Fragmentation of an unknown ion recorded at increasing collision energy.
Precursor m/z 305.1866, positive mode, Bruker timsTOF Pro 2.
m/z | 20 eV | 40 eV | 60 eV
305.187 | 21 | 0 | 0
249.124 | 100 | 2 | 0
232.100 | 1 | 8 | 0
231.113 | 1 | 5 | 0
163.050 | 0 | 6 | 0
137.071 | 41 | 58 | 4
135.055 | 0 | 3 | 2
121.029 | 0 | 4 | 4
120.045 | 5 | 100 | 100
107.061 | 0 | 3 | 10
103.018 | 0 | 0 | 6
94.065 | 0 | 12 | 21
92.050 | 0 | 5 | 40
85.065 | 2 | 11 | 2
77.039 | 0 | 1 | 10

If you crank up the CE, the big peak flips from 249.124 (C13H17N2O3+) to 120.045 (C7H6NO+).
Adduct	[M+H]+
Fragments	249.124 C13H17N2O3+, 137.071 C7H9N2O+, 120.045 C7H6NO+, 94.065 C6H8N+, 92.050 C6H6N+, 85.065 C5H9O+
Formula	C17H24N2O3
Smiles	CC(C)(C)NC(=O)c1ccc(NC(=O)C2CCOCC2)cc1
Name	N-[4-(tert-butylcarbamoyl)phenyl]oxane-4-carboxamide
